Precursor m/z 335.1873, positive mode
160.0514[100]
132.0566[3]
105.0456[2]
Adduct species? [M+H]+. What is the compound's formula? C20H22N4O. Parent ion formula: C20H23N4O+. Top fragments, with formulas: 160.0514 C8H6N3O+. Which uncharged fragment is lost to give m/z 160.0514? C12H17N. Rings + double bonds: 12. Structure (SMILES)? C(=O)(c1cnn2ccc(C)nc12)N1CCCC1CCc1ccccc1. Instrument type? Bruker timsTOF Pro 2. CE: 40 eV. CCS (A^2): 175.5.
